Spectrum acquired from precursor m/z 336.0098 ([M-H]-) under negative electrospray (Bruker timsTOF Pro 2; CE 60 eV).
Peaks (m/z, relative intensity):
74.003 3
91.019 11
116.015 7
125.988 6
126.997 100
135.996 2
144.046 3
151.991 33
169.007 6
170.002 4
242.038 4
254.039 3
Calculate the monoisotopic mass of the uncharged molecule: 337.0176. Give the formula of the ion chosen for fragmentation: C15H11ClNO4S-. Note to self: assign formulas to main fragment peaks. 151.991 C7H3ClNO-; 126.997 C6H4ClO-; 91.019 C6H3O-. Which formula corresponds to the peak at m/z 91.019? C6H3O-. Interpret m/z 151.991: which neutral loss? C8H8O3S. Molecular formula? C15H12ClNO4S. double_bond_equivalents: 10. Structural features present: amide; sulfone; phenol; benzene ring; aryl chloride. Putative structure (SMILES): O=C(NC1CS(=O)(=O)c2ccccc21)c1cc(Cl)ccc1O.
